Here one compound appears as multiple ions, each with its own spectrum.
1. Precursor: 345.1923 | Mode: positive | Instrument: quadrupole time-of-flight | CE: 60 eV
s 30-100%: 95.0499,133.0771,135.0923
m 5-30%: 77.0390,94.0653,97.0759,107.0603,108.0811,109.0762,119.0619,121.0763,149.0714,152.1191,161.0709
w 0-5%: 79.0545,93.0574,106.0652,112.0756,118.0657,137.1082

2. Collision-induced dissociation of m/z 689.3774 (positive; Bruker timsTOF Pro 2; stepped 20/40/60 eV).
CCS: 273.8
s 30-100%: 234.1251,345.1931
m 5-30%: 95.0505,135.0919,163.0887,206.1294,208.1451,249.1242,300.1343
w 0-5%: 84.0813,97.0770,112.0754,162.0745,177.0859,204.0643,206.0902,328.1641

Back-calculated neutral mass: 344.1850 from 345.1923 as [M+H]+, 344.1851 from 689.3774 as [2M+H]+.
Which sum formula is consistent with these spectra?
C18H24N4O3
Q: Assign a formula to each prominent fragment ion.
from the [M+H]+ precursor, 152.1191 C8H14N3+, 135.0923 C8H11N2+, 133.0771 C8H9N2+, 109.0762 C6H9N2+, 95.0499 C6H7O+
Structure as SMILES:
CCN1C(=O)CC(C(=O)NCc2occc2C)C1c1cnn(C)c1C
